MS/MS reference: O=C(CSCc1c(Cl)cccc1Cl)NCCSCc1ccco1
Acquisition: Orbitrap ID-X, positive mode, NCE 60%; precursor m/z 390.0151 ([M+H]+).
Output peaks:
pico 53.0384 intens. 14 C4H5+, pico 77.0053 intens. 2 C2H5OS+, pico 81.0332 intens. 100 C5H5O+, pico 158.9764 intens. 9 C7H5Cl2+
